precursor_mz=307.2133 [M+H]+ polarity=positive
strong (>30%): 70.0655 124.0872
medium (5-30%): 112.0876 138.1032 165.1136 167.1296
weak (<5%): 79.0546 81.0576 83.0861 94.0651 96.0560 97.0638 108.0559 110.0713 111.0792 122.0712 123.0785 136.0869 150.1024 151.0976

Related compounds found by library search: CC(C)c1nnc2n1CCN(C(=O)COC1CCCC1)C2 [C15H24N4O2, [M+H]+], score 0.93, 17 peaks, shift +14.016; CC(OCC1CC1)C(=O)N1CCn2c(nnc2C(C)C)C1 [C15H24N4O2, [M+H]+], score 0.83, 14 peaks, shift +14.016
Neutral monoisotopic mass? 306.2056
Candidate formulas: C16H26N4O2 (+1.5 ppm), C14H31N2O3P (-3.9 ppm), C15H31ClN2O2 (-4.5 ppm), C15H30O6 (+5.8 ppm); 11 CHNOPSFCl formulas within 10 ppm
MolecularFormula: C16H26N4O2
Key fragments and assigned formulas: 167.1296 C8H15N4+; 165.1136 C8H13N4+; 124.0872 C6H10N3+; 112.0876 C5H10N3+; 70.0655 C4H8N+
Compound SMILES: C1CCCC(OCC(=O)N2CCn3c(nnc3C(C)C)C2)C1
Instrument: Bruker timsTOF Pro 2
Which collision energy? 60 eV
CCS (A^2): 177.8
